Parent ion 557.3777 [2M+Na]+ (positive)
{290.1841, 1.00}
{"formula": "C14H25N3O2", "fragments": "290.1841 C14H25N3NaO2+", "instrument": "Bruker timsTOF Pro 2", "collision_energy": "40 eV", "ccs": "251.5"}
